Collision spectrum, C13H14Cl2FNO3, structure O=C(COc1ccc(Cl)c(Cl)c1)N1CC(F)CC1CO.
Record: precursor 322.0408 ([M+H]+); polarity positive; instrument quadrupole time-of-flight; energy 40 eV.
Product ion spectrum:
s, above 30% of base peak: m/z 82.065 [C5H8N+] / 101.064 [C5H8FN+] / 102.072 [C5H9FN+] / 111.000 [C6H4Cl+] / 130.067 [C6H9FNO+] / 132.082 [C6H11FNO+] / 143.075 [C7H10FNO+] / 144.961 / 146.977 [C6H5Cl2+] / 174.972
m, 5-30%: m/z 88.056 [C4H7FN+] / 100.056 [C5H7FN+] / 115.080 [C6H10FN+]
CCS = 171.0
